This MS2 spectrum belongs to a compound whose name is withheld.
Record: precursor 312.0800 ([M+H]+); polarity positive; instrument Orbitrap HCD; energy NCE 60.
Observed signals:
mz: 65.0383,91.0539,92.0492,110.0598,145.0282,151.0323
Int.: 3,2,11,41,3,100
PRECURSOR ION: C16H14N3O2S+
FORMULA: C16H13N3O2S
GROUPS: amide, aniline nitrogen, benzene ring, pyridine, furan
SMILES: Cc1cccc(NC(=S)NC(=O)c2cc3ccccc3o2)n1
